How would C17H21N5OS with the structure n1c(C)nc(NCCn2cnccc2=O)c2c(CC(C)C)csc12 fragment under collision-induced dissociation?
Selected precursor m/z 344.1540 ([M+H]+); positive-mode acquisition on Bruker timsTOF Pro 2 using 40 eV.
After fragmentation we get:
**dominant (30-100%)** 123.056 [C6H7N2O+] / 248.122 [C13H18N3S+]
**intermediate (5-30%)** 204.059 [C10H10N3S+] / 205.067
**minor (0-5%)** 190.044 [C9H8N3S+] / 222.107 [C11H16N3S+]
Collision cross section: 182.2
